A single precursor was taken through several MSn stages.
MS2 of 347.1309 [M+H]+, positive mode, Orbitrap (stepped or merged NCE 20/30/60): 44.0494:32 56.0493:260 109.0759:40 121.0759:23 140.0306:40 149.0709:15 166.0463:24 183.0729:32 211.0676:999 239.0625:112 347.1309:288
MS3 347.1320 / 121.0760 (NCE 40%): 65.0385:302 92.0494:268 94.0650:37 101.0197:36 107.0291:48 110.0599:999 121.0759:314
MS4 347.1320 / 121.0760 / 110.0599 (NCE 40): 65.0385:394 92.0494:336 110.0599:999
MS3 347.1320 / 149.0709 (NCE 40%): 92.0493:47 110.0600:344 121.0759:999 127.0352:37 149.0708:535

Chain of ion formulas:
C17H17F2N4O2+, minus C10H8F2N2O2 gives C7H9N2+
C17H17F2N4O2+, minus C9H8F2N2O gives C8H9N2O+
{"formula": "C17H16F2N4O2", "smiles": "Cc1ccnc(NC(=O)CN2CCN(c3ccc(F)c(F)c3)C2=O)c1"}
